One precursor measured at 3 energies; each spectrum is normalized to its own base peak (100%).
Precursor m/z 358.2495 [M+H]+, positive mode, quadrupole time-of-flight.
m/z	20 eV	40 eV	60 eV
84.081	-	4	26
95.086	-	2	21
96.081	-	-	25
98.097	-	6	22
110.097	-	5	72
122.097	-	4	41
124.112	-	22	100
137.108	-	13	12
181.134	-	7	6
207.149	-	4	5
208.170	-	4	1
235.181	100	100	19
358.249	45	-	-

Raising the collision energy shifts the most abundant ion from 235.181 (C14H23N2O+) to 124.112 (C8H14N+).
Assign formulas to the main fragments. 235.181 C14H23N2O+; 137.108 C8H13N2+; 124.112 C8H14N+; 122.097 C8H12N+; 110.097 C7H12N+; 98.097 C6H12N+; 96.081 C6H10N+; 95.086 C7H11+. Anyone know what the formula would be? C21H31N3O2. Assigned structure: COc1cccc(NC2CCN(CCCC3(C#N)CCOCC3)CC2)c1. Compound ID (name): 4-(3-{4-[(3-methoxyphenyl)amino]piperidin-1-yl}propyl)oxane-4-carbonitrile.
